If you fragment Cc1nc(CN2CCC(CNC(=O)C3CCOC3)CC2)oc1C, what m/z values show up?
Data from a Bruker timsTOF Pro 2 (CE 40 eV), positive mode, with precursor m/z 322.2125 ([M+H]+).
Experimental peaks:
ProductMz  Height
225.160  100
213.161  6
182.118  13
155.118  3
127.123  5
110.097  55
110.061  39
99.044  5
98.097  11
96.081  6
84.081  9
82.066  7
Collision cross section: 179.8
